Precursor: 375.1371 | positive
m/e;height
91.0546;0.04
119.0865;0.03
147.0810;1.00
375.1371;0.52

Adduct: [M+H]+
Formula: C19H22N2O4S
Precursor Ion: C19H23N2O4S+
Fragments: 147.0810 C10H11O+, 119.0865 C9H11+, 91.0546 C7H7+
Diagnostic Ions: 91.0546 = benzyl/tropylium
Groups: amide; sulfonamide; benzene ring
Smiles: c1cccc2c1OCCC2CNS(=O)(=O)c1ccc(C(=O)N(C)C)cc1
Instrument: Bruker timsTOF Pro 2
Collision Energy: 20 eV
Ccs: 179.3
